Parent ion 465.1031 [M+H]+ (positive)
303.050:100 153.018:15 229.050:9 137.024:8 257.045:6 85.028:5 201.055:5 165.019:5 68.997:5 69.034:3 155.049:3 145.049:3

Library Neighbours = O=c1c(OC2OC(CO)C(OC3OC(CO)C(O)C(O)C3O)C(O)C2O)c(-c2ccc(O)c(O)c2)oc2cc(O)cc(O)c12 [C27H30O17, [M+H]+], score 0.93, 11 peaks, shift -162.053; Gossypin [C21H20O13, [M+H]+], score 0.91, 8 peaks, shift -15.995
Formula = C21H20O12
Precursor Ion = C21H21O12+
Diagnostic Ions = 153.018 = flavonoid A-ring RDA ion (1,3A+)
Smiles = O=c1c(OC2OC(CO)C(O)C(O)C2O)c(-c2ccc(O)c(O)c2)oc2cc(O)cc(O)c12
Reported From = Hypericum perforatum, Malus pumila, Malus domestica, Crataegus monogyna and 1006 more
Instrument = Orbitrap ID-X, MSn scans merged into one pseudo-MS2
Collision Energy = stepped or merged NCE 15/20/40/60
